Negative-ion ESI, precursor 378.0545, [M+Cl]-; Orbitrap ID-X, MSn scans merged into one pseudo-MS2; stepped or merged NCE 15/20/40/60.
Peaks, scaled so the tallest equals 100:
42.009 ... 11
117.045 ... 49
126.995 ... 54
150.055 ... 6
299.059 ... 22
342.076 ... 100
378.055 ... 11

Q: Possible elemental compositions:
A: C10H18FN3O7S (+0.4 ppm), C7H18F4N5O2PS (-1.2 ppm), C14H10F5N5 (-1.6 ppm), C22H9N5 (-2.0 ppm), C16H14ClN5O2 (+4.4 ppm); 44 CHNOPSFCl formulas within 5 ppm
Q: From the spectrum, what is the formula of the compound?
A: C16H14ClN5O2
Q: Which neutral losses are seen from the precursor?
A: ClH (hydrogen chloride) to 342.076
Q: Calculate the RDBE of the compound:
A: 12
Q: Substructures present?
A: amide; benzene ring; aryl chloride
Q: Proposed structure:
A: C(=O)(COc1ccc(Cl)cc1)NCc1nnnn1-c1ccccc1
